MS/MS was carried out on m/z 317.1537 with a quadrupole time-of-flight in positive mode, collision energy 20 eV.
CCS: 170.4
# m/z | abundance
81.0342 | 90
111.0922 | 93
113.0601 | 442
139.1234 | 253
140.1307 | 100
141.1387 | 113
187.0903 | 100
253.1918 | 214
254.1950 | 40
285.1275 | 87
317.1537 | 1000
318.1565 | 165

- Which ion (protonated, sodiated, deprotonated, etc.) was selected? [M+H]+
- Candidate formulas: C14H24N2O4S (+2.4 ppm), C14H27ClF2OS (+7.9 ppm), C11H26Cl2N4O2 (+9.9 ppm); 44 CHNOPSFCl formulas within 10 ppm
- Neutral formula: C14H24N2O4S
- PRECURSOR_FORMULA: C14H25N2O4S+
- Write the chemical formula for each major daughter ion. 285.1275 C13H21N2O3S+; 187.0903 C8H15N2OS+; 141.1387 C8H17N2+; 139.1234 C8H15N2+; 113.0601 C6H9O2+; 111.0922 C6H11N2+; 81.0342 C5H5O+
- Structure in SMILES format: COC(=O)C1(CS(=O)(=O)N2CCN(C3CC3)CC2C)CC1
